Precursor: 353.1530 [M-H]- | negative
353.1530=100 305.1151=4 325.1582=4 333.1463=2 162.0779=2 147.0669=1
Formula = C18H19FN6O
Fragments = 325.1582 C17H18FN6-; 305.1151 C16H13N6O-
Smiles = CCc1cc(NC2CCCN(c3ccccc3F)C2=O)n2ncnc2n1
Instrument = Orbitrap ID-X
Collision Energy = 20% (normalized)
